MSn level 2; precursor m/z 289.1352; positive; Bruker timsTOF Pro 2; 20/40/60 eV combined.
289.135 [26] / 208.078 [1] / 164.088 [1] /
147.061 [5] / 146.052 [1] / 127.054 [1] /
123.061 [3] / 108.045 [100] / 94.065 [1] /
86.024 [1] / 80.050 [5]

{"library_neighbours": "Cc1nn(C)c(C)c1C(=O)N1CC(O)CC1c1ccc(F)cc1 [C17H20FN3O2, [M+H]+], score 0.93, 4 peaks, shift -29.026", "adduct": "[M+H]+", "formula": "C16H17FN2O2", "smiles": "Cc1[nH]ccc1C(=O)N1CC(O)CC1c1ccc(F)cc1"}
